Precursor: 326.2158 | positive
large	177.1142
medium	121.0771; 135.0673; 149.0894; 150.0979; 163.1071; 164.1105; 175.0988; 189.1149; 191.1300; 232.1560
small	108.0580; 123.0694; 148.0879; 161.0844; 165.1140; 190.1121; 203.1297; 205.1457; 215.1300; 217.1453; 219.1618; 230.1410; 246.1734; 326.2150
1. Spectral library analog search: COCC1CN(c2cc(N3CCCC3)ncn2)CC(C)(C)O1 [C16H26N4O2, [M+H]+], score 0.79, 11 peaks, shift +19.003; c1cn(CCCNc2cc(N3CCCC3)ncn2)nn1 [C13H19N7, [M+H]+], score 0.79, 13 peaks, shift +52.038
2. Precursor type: [M+H]+
3. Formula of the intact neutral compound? C16H25F2N5
4. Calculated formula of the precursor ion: C16H26F2N5+
5. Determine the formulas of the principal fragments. 232.1560 C12H18N5+; 191.1300 C10H15N4+; 177.1142 C9H13N4+; 149.0894 C6H11F2N2+; 135.0673 C6H7N4+
6. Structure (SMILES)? CCC1CN(c2cc(N3CCCC3)ncn2)CCN1CC(F)F
7. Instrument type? Bruker timsTOF Pro 2
8. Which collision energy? 60 eV
9. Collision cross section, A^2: 180.6
